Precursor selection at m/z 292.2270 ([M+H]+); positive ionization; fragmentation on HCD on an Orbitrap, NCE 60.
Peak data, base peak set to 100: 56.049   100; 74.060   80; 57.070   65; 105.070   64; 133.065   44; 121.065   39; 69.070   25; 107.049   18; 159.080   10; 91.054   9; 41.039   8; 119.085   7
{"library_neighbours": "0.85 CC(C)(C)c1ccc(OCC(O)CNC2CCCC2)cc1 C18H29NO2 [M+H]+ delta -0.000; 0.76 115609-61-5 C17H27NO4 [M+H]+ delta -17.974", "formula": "C18H29NO2", "fragments": "133.065 C9H9O+, 121.065 C8H9O+, 107.049 C7H7O+, 105.070 C8H9+, 74.060 C3H8NO+, 69.070 C5H9+, 57.070 C4H9+, 56.049 C3H6N+", "diagnostic_ions": "91.054 = benzyl/tropylium; 57.070 = butyl cation", "class": "Benzenoids > Phenol ethers", "smiles": "CC(C)(C)NCC(O)COc1ccccc1C1CCCC1", "name": "penbutolol"}
